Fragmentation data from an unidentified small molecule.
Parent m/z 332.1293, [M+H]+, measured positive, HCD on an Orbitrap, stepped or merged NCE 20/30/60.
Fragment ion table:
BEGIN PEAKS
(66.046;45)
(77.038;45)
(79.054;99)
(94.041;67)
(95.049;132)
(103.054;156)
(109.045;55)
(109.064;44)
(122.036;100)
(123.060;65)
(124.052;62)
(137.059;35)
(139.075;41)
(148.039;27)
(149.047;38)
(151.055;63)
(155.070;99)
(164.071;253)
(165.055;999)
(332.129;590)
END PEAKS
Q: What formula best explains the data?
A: C18H18FNO4
Q: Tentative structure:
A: COc1ccc(C(=O)NC2(c3ccccc3F)COC2)cc1OC
